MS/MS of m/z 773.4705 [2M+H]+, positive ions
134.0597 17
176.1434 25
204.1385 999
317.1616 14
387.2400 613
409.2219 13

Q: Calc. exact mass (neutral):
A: 386.2318
Q: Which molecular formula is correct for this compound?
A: C21H30N4O3
Q: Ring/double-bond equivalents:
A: 9
Q: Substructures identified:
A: amide; methoxy; aniline nitrogen; benzene ring; pyrrolidine
Q: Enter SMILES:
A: COC1CC(c2nnc(C)o2)N(C(=O)c2cccc(NC(C)C(C)C)c2C)C1
Q: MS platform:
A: Bruker timsTOF Pro 2
Q: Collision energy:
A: 20/40/60 eV combined
Q: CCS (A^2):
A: 279.3
